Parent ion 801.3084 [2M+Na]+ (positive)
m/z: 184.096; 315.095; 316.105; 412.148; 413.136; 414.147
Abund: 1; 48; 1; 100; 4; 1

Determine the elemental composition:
C19H23N3O6
What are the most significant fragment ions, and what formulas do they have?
412.148 C19H23N3NaO6+
Candidate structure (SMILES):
COc1cc2ncn(CCCC(=O)N3CCCC3C(=O)O)c(=O)c2cc1OC
MS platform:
Bruker timsTOF Pro 2
Energy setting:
60 eV
Collision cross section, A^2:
271.8
